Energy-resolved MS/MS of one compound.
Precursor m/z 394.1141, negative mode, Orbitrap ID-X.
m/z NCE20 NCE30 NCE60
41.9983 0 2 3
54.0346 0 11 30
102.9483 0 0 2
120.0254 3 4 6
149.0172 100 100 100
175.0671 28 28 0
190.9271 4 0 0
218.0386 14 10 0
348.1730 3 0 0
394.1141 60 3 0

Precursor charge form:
[M-H]-
Product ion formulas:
218.0386 C10H8N3OS-, 175.0671 C10H8FN2-, 149.0172 C7H5N2S-, 54.0346 C3H4N-
Formula:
C20H18FN5OS
Annotation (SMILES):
Cn1nc(-c2ccc(F)cc2)cc1C(=O)NCCn1ccc(-c2ccsc2)n1
